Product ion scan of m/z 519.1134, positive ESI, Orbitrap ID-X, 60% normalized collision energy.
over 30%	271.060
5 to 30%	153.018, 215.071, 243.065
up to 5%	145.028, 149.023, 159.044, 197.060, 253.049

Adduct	[M+H]+
Neutral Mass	518.1060
Precursor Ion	C24H23O13+
Fragments	271.060 C15H11O5+, 253.049 C15H9O4+, 243.065 C14H11O4+, 153.018 C7H5O4+, 149.023 C8H5O3+
Diagnostic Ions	153.018 = flavonoid A-ring RDA ion (1,3A+)
Formula	C24H22O13
Rdbe	14
Class	Isoflavonoids / Isoflavonoid O-glycosides
Np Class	Shikimates and Phenylpropanoids > Isoflavonoids
Groups	carboxylic acid, ester, phenol, alcohol, glycoside, benzene ring
Smiles	O=C(O)CC(=O)OCC1OC(Oc2cc(O)c3c(=O)c(-c4ccc(O)cc4)coc3c2)C(O)C(O)C1O
Name	Malonylgenistin
Main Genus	Glycine
